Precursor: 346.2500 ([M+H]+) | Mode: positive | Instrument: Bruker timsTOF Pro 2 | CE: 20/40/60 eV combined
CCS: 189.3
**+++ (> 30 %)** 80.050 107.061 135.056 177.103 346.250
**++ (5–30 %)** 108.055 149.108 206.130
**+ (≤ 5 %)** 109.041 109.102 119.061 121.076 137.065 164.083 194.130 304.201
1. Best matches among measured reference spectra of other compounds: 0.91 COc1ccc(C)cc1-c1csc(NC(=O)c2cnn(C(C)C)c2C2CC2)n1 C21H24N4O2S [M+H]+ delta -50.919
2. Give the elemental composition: C20H31N3O2
3. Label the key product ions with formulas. 177.103 C10H13N2O+, 135.056 C7H7N2O+, 107.061 C6H7N2+
4. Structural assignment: CC(C)C1N(C(=O)c2cnn(C(C)C)c2C2CC2)CC12CCOCC2
